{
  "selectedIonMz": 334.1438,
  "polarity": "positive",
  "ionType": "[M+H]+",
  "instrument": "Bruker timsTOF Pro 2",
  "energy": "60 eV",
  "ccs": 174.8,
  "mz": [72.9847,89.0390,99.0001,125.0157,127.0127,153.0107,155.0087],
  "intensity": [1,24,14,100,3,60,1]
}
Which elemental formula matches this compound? C16H20ClN5O. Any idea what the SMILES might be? Clc1cc(C)ccc1C(=O)N1CCC(c2nc(=N)n(C)[nH]2)CC1.
